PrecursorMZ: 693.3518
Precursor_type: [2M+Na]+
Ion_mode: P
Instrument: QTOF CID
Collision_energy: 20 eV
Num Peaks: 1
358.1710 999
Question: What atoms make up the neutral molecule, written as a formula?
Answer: C18H23F2N3O
